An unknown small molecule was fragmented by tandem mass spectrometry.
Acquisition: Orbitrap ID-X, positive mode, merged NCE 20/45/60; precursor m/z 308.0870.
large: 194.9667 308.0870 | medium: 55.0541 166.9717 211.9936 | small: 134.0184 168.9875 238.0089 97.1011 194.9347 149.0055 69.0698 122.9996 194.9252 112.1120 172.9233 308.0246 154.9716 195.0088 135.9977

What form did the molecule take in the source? [M+H]+
Give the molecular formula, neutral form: C16H18ClNOS
Inferred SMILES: Clc1c(C(=O)N2C(C)CCCC2C)sc2ccccc12
Name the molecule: 1-[(3-chloro-1-benzothien-2-yl)carbonyl]-2,6-dimethylpiperidine
